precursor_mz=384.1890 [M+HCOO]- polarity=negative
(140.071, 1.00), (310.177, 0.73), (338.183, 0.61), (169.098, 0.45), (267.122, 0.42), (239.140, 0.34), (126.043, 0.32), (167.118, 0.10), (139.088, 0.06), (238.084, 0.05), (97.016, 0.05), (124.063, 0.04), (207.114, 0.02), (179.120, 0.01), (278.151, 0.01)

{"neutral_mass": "339.1907", "candidate_formulas": "C15H25N5O4 (+0.4 ppm), C15H33NO3S2 (+1.8 ppm), C13H22FN9O (-6.9 ppm), C15H26ClN7 (-8.9 ppm); 26 CHNOPSFCl formulas within 10 ppm", "formula": "C15H25N5O4", "fragments": "338.183 C15H24N5O4-; 238.084 C10H12N3O4-; 169.098 C8H13N2O2-; 140.071 C7H10NO2-; 139.088 C7H11N2O-", "smiles": "CCNC(=O)C(NC(=O)c1cn(C2COCC2OC)nn1)C(C)C", "instrument": "Bruker timsTOF Pro 2", "collision_energy": "stepped 20/40/60 eV", "ccs": "191.4"}
